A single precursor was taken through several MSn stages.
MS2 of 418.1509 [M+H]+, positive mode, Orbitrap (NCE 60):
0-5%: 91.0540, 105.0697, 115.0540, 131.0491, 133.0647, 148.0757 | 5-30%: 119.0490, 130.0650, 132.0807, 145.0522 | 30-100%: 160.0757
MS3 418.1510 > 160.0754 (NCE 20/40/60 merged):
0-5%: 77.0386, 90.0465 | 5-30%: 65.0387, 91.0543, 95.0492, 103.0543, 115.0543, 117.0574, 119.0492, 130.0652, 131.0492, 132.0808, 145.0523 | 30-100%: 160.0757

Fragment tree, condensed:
C22H20N5O4+ -(C12H10N4O3)-> C10H10NO+
1. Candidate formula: C22H19N5O4
2. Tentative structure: CC1(c2cccc(-c3noc(CN4CCc5ccccc5C4=O)n3)c2)NC(=O)NC1=O
